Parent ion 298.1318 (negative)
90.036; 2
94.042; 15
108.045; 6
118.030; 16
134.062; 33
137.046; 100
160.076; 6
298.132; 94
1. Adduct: [M-H]-
2. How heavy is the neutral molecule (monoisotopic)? 299.1382
3. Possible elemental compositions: C12H26FNO2S2 (+0.6 ppm), C15H17N5O2 (+2.8 ppm), C11H22FNO7 (+3.5 ppm); 25 CHNOPSFCl formulas within 10 ppm
4. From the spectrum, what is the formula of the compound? C15H17N5O2
5. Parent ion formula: C15H16N5O2-
6. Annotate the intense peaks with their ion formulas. 160.076 C10H10NO-; 137.046 C5H5N4O-; 134.062 C8H8NO-; 118.030 C7H4NO-; 108.045 C6H6NO-; 94.042 C4H4N3-
7. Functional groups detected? amide, phenol, aniline nitrogen, benzene ring, piperazine
8. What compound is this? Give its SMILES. NC(=O)c1cncc(N2CCN(c3ccccc3O)CC2)n1
9. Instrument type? Bruker timsTOF Pro 2
10. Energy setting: stepped 20/40/60 eV
11. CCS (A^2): 170.3
